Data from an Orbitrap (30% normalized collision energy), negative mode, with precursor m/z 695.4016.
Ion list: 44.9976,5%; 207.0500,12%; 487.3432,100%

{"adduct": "[M+HCOO]-", "formula": "C36H58O10", "class": "Lipids and lipid-like molecules > Prenol lipids > Terpene glycosides", "smiles": "OC1CCC2(C)C(CCC3(C)C2CC=C2C4C(C(=O)OC5OC(CO)C(O)C(O)C5O)(CCC(C)C4(C)O)CCC23C)C1(C)CO", "name": "Pedunculoside", "main_family": "Aquifoliaceae"}
